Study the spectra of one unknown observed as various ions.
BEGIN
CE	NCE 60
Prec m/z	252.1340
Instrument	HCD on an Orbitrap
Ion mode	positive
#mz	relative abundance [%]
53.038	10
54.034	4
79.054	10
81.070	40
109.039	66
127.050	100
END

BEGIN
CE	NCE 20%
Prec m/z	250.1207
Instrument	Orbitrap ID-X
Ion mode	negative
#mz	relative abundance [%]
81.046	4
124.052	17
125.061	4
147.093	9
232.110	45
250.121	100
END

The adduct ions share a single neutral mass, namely 251.1267 from 252.1340 as [M+H]+; 251.1280 from 250.1207 as [M-H]-.
{"formula": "C12H17N3O3", "fragments": "from the [M-H]- precursor, 232.110 C12H14N3O2-; 125.061 C7H9O2-; 124.052 C5H6N3O-; 81.046 C4H5N2-", "smiles": "Cc1cc(C(=O)NC2CCC(C(=O)O)CC2)n[nH]1"}
